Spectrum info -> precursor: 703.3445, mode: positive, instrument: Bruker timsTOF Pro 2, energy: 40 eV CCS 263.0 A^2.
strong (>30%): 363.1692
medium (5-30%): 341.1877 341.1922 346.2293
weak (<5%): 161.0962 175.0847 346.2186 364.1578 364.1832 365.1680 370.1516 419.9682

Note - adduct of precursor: [2M+Na]+. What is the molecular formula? C20H24N2O3. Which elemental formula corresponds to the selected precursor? C40H48N4NaO6+. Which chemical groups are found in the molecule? amide; benzene ring; pyrrolidine. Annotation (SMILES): Cc1cc(C2CCCN2C(=O)C(C)Oc2ccc3c(c2)CCC3)on1. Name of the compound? 2-(2,3-dihydro-1H-inden-5-yloxy)-1-[2-(3-methyl-1,2-oxazol-5-yl)pyrrolidin-1-yl]propan-1-one.
